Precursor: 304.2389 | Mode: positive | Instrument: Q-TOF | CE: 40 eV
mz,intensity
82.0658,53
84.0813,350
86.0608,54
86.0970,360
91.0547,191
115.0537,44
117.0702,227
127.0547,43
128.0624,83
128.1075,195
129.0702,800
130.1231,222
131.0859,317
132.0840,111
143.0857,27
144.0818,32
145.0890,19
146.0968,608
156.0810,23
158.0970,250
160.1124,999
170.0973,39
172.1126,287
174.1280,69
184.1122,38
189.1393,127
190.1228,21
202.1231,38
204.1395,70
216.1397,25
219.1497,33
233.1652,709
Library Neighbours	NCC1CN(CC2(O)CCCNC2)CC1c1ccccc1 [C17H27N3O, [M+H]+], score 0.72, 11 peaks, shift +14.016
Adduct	[M+H]+
Candidate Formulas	C18H29N3O (+1.9 ppm), C15H30FN3O2 (-1.9 ppm), C16H34NO2P (-3.6 ppm), C17H34ClNO (-4.2 ppm), C15H33N3OS (-9.3 ppm); 6 CHNOPSFCl formulas within 10 ppm
Formula	C18H29N3O
Fragments	233.1652 C14H21N2O+; 172.1126 C12H14N+; 160.1124 C11H14N+; 146.0968 C10H12N+; 131.0859 C10H11+; 129.0702 C10H9+; 86.0970 C5H12N+; 84.0813 C5H10N+
Smiles	CN(CC(O)CN1CC(CN)C(c2ccccc2)C1)C1CC1
